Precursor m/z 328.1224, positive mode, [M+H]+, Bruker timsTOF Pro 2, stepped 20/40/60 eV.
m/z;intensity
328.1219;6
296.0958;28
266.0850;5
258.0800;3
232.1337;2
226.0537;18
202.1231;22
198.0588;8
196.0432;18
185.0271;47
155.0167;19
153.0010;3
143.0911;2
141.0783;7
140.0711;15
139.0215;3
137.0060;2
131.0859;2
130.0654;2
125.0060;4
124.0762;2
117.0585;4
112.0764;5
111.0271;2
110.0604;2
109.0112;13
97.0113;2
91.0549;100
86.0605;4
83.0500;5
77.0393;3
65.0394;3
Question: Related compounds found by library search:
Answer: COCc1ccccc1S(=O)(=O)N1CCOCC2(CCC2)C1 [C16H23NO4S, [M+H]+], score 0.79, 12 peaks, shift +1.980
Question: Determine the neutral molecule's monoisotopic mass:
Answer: 327.1140
Question: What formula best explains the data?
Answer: C15H21NO5S
Question: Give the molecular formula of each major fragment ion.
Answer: 296.0958 C14H18NO4S+, 185.0271 C8H9O3S+, 91.0549 C7H7+
Question: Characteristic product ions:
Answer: 91.0549 = benzyl/tropylium
Question: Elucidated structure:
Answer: COCc1ccccc1S(=O)(=O)N1CCOC2(CCOC2)C1
